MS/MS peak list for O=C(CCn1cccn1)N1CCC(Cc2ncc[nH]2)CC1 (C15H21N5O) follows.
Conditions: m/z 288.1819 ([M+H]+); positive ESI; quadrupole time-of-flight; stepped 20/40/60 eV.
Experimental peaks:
81.046 / 4 C4H5N2+, 82.053 / 5 C4H6N2+, 95.061 / 3 C5H7N2+, 121.077 / 3 C7H9N2+, 123.056 / 43 C6H7N2O+, 149.108 / 38 C9H13N2+, 166.135 / 20 C9H16N3+, 220.146 / 100 C12H18N3O+
288.182 / 15 C15H22N5O+
Ion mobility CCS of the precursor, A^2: 162.1
